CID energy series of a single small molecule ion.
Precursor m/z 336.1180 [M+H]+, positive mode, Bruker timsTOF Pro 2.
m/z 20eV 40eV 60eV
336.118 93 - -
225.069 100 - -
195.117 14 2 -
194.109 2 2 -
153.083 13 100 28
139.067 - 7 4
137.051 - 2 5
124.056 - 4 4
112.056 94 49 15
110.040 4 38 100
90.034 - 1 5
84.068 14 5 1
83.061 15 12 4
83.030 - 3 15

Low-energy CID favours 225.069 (C10H13N2O2S+), whereas high-energy CID favours 110.040 (C6H5FN+).
Question: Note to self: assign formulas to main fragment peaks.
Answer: 225.069 C10H13N2O2S+; 153.083 C8H10FN2+; 112.056 C6H7FN+; 110.040 C6H5FN+; 84.068 C4H8N2+; 83.061 C4H7N2+
Question: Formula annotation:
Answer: C16H18FN3O2S
Question: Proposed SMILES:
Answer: O=S(=O)(c1ccccc1)N1CCN(Cc2cncc(F)c2)CC1
